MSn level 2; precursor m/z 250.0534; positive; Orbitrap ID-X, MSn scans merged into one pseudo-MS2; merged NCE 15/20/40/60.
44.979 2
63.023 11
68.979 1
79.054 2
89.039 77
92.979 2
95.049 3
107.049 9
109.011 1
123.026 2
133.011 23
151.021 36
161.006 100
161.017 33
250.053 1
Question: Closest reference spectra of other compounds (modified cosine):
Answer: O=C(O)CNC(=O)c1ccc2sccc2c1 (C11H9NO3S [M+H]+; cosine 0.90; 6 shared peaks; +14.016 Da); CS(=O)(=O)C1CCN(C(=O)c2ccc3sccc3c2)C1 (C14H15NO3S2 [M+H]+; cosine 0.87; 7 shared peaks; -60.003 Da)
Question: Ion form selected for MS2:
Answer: [M+H]+
Question: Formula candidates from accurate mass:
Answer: C6H10F3NO6 (+0.4 ppm), C12H11NO3S (+0.6 ppm), C9H12FNO4S (-3.9 ppm), C6H12N5O2PS (+4.8 ppm), C9H9F2NO5 (+5.0 ppm); 12 CHNOPSFCl formulas within 5 ppm
Question: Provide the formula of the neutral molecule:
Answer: C12H11NO3S
Question: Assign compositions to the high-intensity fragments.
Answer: 161.006 C9H5OS+, 133.011 C8H5S+
Question: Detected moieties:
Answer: carboxylic acid; amide; benzene ring; thiophene
Question: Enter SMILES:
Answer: CC(NC(=O)c1ccc2sccc2c1)C(=O)O
